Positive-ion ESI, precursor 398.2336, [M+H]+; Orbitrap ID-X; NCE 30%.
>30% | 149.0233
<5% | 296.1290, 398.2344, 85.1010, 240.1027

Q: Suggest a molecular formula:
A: C24H31NO4
Q: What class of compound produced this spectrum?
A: Benzophenones
Q: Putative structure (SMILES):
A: CCCCCCOC(=O)c1ccccc1C(=O)c1ccc(N(CC)CC)cc1O
Q: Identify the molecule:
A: Diethylamino hydroxybenzoyl hexyl benzoate
